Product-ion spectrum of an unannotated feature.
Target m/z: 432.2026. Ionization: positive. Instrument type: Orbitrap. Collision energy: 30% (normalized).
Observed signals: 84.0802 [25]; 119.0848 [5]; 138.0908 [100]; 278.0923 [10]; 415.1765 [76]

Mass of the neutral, [M+H]+ basis: 432.2026 - 1.0073 = 431.1953 Da
Neutral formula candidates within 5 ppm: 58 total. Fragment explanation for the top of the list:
C16H26F5N5O3 -0.6 ppm, 100%
C24H25N5O3 -1.0 ppm, 100%
C19H26ClN9O +1.0 ppm, 100%
Parsimony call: C24H25N5O3 (-1.0 ppm, RDBE 15) beats C16H26F5N5O3, which covers the fragments equally but needs more heteroatom kinds.
Explaining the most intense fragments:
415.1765 C24H23N4O3+, loss of ammonia (H3N)
278.0923 C16H12N3O2+, loss of C8H14N2O
138.0908 C8H12NO+, loss of C16H14N4O2
84.0802 C5H10N+, loss of C19H16N4O3; tetrahydropyridinium (piperidine type)
Suggested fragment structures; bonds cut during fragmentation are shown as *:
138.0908 *C1CCCN(C(=O)C=C)C1
84.0802 *C1CCCN(*)C1
Identification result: Btk inhibitor 2 (C24H25N5O3) with SMILES n1c(-c2ccc(Oc3ccccc3)cc2)c(C(N)=O)c(N)n1C1CCCN(C(=O)C=C)C1.
